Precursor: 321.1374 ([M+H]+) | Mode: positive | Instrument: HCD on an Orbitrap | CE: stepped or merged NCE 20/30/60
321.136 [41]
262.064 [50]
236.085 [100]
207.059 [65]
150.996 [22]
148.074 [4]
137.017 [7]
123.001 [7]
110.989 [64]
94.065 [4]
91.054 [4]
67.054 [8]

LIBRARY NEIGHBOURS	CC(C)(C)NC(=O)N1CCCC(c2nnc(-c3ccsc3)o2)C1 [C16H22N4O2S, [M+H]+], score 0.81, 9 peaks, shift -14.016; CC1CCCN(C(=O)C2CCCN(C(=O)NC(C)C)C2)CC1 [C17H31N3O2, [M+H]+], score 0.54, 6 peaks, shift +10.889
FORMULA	C15H20N4O2S
PRECURSOR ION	C15H21N4O2S+
FRAGMENTS	262.064 C12H12N3O2S+; 236.085 C11H14N3OS+; 207.059 C10H11N2OS+
SMILES	c1ccc(-c2nnc(C3CCCN(C(=O)NC(C)C)C3)o2)s1
